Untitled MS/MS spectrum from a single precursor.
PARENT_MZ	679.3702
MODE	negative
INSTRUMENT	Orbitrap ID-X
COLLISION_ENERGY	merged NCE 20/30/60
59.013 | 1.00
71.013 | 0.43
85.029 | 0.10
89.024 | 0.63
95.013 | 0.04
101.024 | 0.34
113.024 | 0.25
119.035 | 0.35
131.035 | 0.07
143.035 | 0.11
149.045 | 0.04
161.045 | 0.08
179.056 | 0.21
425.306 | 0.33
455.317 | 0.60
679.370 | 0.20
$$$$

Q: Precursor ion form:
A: [M-H]-
Q: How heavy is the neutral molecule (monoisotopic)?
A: 680.3772
Q: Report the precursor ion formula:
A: C36H55O12-
Q: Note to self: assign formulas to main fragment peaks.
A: 455.317 C29H43O4-; 425.306 C28H41O3-; 119.035 C4H7O4-; 113.024 C5H5O3-; 101.024 C4H5O3-; 89.024 C3H5O3-; 71.013 C3H3O2-; 59.013 C2H3O2-
Q: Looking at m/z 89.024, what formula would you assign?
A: C3H5O3-
Q: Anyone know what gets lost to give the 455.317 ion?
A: C7H12O8
Q: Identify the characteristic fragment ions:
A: 113.024 = hexuronic-acid or hexose ring fragment; 59.013 = acetate or sugar cross-ring ion
Q: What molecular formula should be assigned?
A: C36H56O12
Q: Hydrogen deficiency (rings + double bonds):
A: 9
Q: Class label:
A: Prenol lipids
Q: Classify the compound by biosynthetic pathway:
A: Terpenoids; Triterpenoids
Q: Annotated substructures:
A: carboxylic acid; alcohol; glycoside
Q: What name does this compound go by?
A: Tenuifolin
Q: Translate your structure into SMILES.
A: CC1(C)CCC2(C(=O)O)CCC3(CO)C(=CCC4C5(C)CC(O)C(OC6OC(CO)C(O)C(O)C6O)C(C)(C(=O)O)C5CCC43C)C2C1
